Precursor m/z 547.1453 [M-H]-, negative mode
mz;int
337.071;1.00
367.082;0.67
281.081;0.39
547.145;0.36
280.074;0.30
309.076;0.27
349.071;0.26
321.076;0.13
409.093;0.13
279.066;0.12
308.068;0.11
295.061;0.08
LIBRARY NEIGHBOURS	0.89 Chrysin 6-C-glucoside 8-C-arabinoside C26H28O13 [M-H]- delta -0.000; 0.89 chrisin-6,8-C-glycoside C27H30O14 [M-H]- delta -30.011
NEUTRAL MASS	548.1530
FORMULA	C26H28O13
FRAGMENTS	367.082 C20H15O7-, 337.071 C19H13O6-, 281.081 C17H13O4-
RDBE	13
NP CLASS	Shikimates and Phenylpropanoids > Flavonoids > Flavones
SMILES	O=c1cc(-c2ccccc2)oc2c(C3OC(CO)C(O)C(O)C3O)c(O)c(C3OCC(O)C(O)C3O)c(O)c12
NAME	Chrysin 6-C-arabinoside 8-C-glucoside
REPORTED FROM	Scutellaria baicalensis
INSTRUMENT	Orbitrap ID-X, MSn scans merged into one pseudo-MS2
COLLISION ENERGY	stepped or merged NCE 20/40/45/60
